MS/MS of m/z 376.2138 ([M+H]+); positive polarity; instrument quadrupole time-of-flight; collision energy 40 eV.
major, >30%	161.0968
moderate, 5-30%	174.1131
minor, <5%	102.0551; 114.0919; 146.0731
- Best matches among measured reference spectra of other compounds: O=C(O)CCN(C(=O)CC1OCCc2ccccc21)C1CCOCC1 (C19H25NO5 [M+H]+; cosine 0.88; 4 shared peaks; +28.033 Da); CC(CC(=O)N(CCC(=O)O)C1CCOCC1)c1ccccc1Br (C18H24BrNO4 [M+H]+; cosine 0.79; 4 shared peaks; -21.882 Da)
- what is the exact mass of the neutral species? 375.2046
- Molecular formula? C21H29NO5
- Fragment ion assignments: 174.1131 C8H16NO3+, 161.0968 C11H13O+, 102.0551 C4H8NO2+
- Which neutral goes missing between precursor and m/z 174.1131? C13H14O2
- 2D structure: COc1ccc2c(c1)CCCC2CC(=O)N(CCC(=O)O)C1CCOCC1
- State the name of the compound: 3-[2-(6-methoxy-1,2,3,4-tetrahydronaphthalen-1-yl)-N-(oxan-4-yl)acetamido]propanoic acid
